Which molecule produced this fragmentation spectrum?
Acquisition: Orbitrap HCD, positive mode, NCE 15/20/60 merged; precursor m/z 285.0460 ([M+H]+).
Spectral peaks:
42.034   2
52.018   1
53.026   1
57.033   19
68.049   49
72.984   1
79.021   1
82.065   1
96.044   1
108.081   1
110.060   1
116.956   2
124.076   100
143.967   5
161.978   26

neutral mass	284.0386
precursor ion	C12H14ClN2O2S+
fragments	161.978 C5H5ClNOS+, 124.076 C7H10NO+, 68.049 C4H6N+
formula	C12H13ClN2O2S
rdbe	7
groups	pyridine, aryl chloride
smiles	CCc1onc(C)c1C[S+]([O-])c1ncccc1Cl
